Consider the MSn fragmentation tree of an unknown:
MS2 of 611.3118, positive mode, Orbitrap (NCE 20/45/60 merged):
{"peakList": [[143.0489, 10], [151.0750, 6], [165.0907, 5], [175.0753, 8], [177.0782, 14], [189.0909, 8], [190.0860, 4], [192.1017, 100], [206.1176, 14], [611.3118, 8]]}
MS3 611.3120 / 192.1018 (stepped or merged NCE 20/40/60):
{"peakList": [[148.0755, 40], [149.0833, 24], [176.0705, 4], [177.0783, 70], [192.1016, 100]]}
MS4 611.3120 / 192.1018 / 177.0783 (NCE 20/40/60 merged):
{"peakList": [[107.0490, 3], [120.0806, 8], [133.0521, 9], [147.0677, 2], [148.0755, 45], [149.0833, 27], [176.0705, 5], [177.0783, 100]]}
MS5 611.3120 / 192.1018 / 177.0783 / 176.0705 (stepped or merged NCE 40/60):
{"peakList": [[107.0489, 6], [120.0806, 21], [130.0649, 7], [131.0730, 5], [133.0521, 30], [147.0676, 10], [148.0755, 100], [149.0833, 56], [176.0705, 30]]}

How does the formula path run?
C37H43N2O6+, minus C26H29NO4 gives C11H14NO2+, minus CH3 gives C10H11NO2+, minus H gives C10H10NO2+
1. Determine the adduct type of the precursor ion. [M+H]+
2. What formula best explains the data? C37H42N2O6
3. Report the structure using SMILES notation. COc1cc2c(cc1O)C(Cc1ccc(O)c(Oc3ccc(CC4c5cc(OC)c(OC)cc5CCN4C)cc3)c1)N(C)CC2
4. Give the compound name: Daurisoline
